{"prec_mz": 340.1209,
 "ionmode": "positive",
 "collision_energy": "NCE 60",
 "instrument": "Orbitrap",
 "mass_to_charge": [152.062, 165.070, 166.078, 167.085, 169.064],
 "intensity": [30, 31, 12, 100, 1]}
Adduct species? [M+H]+
Calculated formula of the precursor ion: C19H19ClN3O+
Q: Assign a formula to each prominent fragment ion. 167.085 C13H11+; 166.078 C13H10+; 165.070 C13H9+
Precursor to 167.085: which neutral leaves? C6H8ClN3O
What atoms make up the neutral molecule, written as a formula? C19H18ClN3O
Annotated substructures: amide, benzene ring, pyrazole, aryl chloride
Structure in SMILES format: c1ccc(C(NC(=O)c2nn(C)c(C)c2Cl)c2ccccc2)cc1
